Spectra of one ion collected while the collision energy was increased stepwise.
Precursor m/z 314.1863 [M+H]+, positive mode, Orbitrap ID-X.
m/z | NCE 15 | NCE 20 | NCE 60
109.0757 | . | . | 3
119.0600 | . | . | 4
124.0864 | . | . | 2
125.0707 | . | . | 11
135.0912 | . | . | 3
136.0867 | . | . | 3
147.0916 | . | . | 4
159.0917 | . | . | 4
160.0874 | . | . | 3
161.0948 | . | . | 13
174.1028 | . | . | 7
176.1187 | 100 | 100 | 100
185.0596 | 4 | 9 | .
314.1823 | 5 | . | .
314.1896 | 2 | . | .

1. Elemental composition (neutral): C18H23N3O2
2. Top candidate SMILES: COc1ccc(C2CCCN2c2nc(C)cc(C)n2)c(OC)c1
